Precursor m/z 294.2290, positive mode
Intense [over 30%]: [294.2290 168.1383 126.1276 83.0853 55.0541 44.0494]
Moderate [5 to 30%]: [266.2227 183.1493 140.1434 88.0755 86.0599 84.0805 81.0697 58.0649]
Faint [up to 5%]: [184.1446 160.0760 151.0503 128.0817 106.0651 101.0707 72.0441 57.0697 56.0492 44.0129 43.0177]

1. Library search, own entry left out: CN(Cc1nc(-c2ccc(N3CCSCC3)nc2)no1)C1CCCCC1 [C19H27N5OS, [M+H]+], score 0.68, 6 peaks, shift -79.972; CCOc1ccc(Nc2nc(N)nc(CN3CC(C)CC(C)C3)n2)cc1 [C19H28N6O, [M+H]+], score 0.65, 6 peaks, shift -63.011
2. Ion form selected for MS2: [M+H]+
3. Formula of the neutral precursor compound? C15H27N5O
4. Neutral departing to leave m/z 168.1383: C5H10N4
5. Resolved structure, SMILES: CC(C)(C)c1nnnn1CC(=O)N(CC)C1CCCCC1
6. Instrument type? Orbitrap ID-X
7. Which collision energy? NCE 20/30/60 merged
